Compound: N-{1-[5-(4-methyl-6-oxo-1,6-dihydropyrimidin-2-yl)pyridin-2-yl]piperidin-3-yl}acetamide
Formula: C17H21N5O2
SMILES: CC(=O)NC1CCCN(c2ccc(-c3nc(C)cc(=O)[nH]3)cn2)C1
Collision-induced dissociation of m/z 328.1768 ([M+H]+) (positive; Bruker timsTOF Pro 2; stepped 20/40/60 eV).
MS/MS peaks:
84.045	55	C4H6NO+
84.081	90	C5H10N+
126.092	52	C7H12NO+
131.061	25	C8H7N2+
132.057	24
144.056	23	C8H6N3+
158.072	135	C9H8N3+
186.067	134	C10H8N3O+
186.103	65	C11H12N3+
203.093	27	C10H11N4O+
215.093	204	C11H11N4O+
227.093	45	C12H11N4O+
241.109	258	C13H13N4O+
269.140	653	C15H17N4O+
286.165	28	C15H20N5O+
328.177	999	C17H22N5O2+
CCS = 179.6
